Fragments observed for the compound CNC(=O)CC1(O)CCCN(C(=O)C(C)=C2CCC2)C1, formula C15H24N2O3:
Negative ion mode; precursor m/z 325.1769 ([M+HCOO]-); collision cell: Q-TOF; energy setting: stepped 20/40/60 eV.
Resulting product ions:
MINOR (up to 5%): m/z 110.060	177.081
INTERMEDIATE (5 to 30%): m/z 72.044	178.087
DOMINANT (over 30%): m/z 188.108	206.119	279.171
